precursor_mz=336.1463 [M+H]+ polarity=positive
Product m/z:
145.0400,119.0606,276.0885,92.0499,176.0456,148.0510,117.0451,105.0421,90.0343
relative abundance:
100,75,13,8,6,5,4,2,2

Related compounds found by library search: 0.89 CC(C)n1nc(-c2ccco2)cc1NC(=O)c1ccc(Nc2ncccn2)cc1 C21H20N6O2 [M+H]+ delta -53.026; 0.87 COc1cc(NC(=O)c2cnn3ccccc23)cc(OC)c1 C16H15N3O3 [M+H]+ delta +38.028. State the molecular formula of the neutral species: C18H17N5O2. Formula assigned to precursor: C18H18N5O2+. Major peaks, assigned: 276.0885 C15H10N5O+, 176.0456 C8H6N3O2+, 145.0400 C8H5N2O+, 119.0606 C7H7N2+, 92.0499 C6H6N+. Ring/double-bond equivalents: 13. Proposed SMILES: CC(C)n1nc(-c2ccco2)cc1NC(=O)c1cnn2ccccc12. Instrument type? Bruker timsTOF Pro 2. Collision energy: 40 eV. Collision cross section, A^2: 184.9.
